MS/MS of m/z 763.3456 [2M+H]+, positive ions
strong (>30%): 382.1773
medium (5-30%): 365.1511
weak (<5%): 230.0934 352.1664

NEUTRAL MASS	381.1689
FORMULA	C21H23N3O4
GROUPS	amide, benzene ring, pyridine
SMILES	NC(=O)c1cccc(Oc2ccc(NC(=O)C3(C4CC4)CCOCC3)cn2)c1
INSTRUMENT	Bruker timsTOF Pro 2
COLLISION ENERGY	20/40/60 eV combined
CCS	267.5
